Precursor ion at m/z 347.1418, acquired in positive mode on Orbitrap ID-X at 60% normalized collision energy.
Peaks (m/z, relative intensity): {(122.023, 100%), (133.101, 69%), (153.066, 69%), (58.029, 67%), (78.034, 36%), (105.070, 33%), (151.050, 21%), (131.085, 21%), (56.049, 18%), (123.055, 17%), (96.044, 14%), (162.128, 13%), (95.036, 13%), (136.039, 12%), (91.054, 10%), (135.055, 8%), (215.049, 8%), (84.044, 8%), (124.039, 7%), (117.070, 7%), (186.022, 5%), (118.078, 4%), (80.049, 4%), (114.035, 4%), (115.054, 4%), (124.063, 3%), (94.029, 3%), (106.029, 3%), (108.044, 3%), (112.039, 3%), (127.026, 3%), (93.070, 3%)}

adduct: [M+H]+
formula: C18H22N2O3S
smiles: Cc1ccc(C)c(C(C)N(C)C(=O)c2ccc(S(C)(=O)=O)nc2)c1
